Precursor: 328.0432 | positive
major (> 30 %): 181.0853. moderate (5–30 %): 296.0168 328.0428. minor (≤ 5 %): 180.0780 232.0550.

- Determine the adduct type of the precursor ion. [M+H]+
- Monoisotopic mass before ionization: 327.0347
- Candidate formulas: C10H10N5O6P (-2.9 ppm), C12H13N3O4S2 (+3.6 ppm), C11H15ClFNO5S (+4.8 ppm), C14H12Cl2FN3O (+5.4 ppm), C6H16Cl2FN5O3S (+7.4 ppm); 91 CHNOPSFCl formulas within 10 ppm
- Composition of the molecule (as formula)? C12H13N3O4S2
- Elemental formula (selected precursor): C12H14N3O4S2+
- Interpreted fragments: 296.0168 C11H10N3O3S2+
- Which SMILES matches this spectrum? COC(=O)c1c(NS(=O)(=O)c2cccs2)nc2n1CCC2
- Instrument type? Bruker timsTOF Pro 2
- Energy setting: 20 eV
